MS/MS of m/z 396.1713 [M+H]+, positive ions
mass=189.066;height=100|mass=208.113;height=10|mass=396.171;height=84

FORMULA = C22H22FN3O3
FRAGMENTS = 208.113 C12H15FNO+; 189.066 C10H9N2O2+
CLASS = Carbonyl compounds
SMILES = O=C(c1ccc(F)cc1)C1CCN(CCn2c(=O)[nH]c3ccccc3c2=O)CC1
NAME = Ketanserin
INSTRUMENT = Orbitrap ID-X
COLLISION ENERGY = NCE 20%
